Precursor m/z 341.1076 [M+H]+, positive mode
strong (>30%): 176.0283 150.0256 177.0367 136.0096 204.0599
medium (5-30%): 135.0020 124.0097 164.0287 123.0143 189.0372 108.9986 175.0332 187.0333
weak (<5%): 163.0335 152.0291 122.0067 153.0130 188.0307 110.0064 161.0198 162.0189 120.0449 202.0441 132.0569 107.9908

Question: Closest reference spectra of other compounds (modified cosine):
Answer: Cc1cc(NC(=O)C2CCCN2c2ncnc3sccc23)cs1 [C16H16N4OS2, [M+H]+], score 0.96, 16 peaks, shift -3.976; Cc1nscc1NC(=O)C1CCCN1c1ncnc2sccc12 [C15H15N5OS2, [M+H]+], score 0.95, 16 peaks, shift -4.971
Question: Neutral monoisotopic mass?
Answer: 340.0994
Question: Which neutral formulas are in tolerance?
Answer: C15H23Cl2FO3 (-1.5 ppm), C16H21ClN2O2S (-2.7 ppm), C17H16N4O2S (+2.7 ppm), C9H12F4N8O2 (-4.7 ppm), C10H21N4O5PS (+9.7 ppm); 90 CHNOPSFCl formulas within 10 ppm
Question: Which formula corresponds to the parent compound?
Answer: C17H16N4O2S
Question: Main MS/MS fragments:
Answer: 204.0599 C10H10N3S+; 187.0333 C10H7N2S+; 176.0283 C8H6N3S+; 175.0332 C9H7N2S+; 164.0287 C7H6N3S+; 163.0335 C8H7N2S+; 136.0096 C6H4N2S+; 135.0020 C6H3N2S+
Question: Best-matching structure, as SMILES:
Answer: O=C(Nc1ccccc1O)C1CCCN1c1ncnc2sccc12
Question: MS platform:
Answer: Bruker timsTOF Pro 2
Question: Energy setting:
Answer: 60 eV
Question: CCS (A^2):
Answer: 181.0
